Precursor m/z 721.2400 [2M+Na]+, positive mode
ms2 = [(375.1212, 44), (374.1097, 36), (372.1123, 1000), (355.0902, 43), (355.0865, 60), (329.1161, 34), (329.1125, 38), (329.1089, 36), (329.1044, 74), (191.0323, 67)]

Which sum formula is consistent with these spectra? C17H20FN3O2S
What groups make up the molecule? amide, urea, benzene ring, thiophene, aryl fluoride
Tentative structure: CC(C)N(Cc1ccc(-c2ccccc2F)s1)C(=O)CNC(N)=O
MS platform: Bruker timsTOF Pro 2
Energy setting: 60 eV
CCS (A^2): 257.1
